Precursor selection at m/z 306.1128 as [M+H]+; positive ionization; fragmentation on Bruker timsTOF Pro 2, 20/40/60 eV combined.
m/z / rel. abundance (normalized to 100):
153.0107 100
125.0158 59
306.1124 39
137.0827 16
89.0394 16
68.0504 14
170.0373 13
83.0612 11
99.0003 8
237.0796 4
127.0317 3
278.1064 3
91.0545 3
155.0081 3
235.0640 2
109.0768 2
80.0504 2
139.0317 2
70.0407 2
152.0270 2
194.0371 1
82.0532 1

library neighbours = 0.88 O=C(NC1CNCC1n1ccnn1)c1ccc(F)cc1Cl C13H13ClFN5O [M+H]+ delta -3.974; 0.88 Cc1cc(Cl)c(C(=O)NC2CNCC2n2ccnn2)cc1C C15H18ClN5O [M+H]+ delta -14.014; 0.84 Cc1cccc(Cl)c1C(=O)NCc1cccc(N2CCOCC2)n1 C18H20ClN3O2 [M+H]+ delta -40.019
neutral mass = 305.1043
formula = C14H16ClN5O
smiles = Cc1cccc(C(=O)NC2CNCC2n2ccnn2)c1Cl
